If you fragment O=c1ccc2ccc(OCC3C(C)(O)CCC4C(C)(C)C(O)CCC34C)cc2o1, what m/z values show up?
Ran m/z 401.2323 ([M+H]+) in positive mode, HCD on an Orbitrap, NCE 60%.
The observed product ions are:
      mass norm. int.        Ion
--------------------------------
   81.0696         10      C6H9+
   91.0540         11      C7H7+
   93.0696         10      C7H9+
   95.0853         15     C7H11+
  105.0697         13      C8H9+
  107.0853         15     C8H11+
  109.1010         12     C8H13+
  119.0490         13     C8H7O+
  119.0854         16     C9H11+
  133.1011         13    C10H13+
  147.1167         13    C11H15+
  163.0390        100    C9H7O3+
